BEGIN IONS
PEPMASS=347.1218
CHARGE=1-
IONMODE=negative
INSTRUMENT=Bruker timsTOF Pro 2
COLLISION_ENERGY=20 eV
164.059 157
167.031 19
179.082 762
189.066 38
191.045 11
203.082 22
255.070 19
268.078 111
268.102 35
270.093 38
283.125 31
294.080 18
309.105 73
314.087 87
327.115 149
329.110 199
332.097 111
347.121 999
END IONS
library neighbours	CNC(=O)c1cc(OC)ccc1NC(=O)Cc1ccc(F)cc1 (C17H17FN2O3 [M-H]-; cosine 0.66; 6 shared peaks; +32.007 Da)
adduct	[M-H]-
formula	C18H18F2N2O3
smiles	CNC(=O)c1cc(OC)ccc1NC(=O)CCc1cc(F)ccc1F
name	2-[3-(2,5-difluorophenyl)propanamido]-5-methoxy-N-methylbenzamide
